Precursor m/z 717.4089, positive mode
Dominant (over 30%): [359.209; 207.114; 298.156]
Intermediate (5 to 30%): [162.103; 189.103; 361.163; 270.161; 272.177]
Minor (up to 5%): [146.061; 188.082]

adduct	[2M+H]+
formula	C19H26N4O3
fragments	359.209 C19H27N4O3+, 298.156 C17H20N3O2+, 207.114 C11H15N2O2+, 189.103 C11H13N2O+, 162.103 C9H12N3+
smiles	Cc1c(NCc2noc(C3CCCCC3)n2)cccc1C(=O)NCCO
instrument	Bruker timsTOF Pro 2
collision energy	20/40/60 eV combined
ccs	274.9
